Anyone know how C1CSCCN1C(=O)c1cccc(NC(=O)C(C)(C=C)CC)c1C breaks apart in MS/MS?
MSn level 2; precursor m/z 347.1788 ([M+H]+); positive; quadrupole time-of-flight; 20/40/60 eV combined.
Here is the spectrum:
strong (>30%): 244.135 [C15H18NO2+]
medium (5-30%): 83.086 [C6H11+] 160.040 [C9H6NO2+] 347.180 [C19H27N2O2S+]
weak (<5%): 104.050 [C7H6N+] 134.061 [C8H8NO+] 160.076 [C10H10NO+]
CCS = 187.5
